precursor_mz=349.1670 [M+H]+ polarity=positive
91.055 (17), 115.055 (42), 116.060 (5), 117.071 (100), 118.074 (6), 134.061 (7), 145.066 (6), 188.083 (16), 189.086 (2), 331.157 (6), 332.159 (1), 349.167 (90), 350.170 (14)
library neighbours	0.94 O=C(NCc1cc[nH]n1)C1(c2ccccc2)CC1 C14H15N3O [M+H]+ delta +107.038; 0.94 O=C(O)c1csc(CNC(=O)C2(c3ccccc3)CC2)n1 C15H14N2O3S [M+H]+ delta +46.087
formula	C20H20N4O2
fragments	188.083 C10H10N3O+; 134.061 C8H8NO+; 117.071 C9H9+; 115.055 C9H7+; 91.055 C7H7+
name	N-{[5-(4-methoxyphenyl)-1H-1,2,4-triazol-3-yl]methyl}-1-phenylcyclopropane-1-carboxamide
smiles	COc1ccc(-c2nc(CNC(=O)C3(c4ccccc4)CC3)n[nH]2)cc1
instrument	Bruker timsTOF Pro 2
collision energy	stepped 20/40/60 eV
ccs	191.4
